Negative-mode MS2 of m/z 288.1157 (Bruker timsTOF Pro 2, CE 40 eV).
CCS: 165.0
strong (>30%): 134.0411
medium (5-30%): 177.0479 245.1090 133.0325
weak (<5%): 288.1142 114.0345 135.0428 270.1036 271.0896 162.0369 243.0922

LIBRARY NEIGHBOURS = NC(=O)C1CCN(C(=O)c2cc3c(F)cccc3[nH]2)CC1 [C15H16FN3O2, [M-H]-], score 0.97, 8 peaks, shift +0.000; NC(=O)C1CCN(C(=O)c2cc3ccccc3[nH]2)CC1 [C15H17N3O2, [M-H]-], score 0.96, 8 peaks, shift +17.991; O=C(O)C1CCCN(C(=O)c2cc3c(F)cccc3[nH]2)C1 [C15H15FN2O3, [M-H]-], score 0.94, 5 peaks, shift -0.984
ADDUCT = [M-H]-
NEUTRAL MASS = 289.1227
FORMULA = C15H16FN3O2
SMILES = C(N)(=O)C1CCN(C(=O)c2cc3cc(F)ccc3[nH]2)CC1
NAME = 1-(5-fluoro-1H-indole-2-carbonyl)piperidine-4-carboxamide
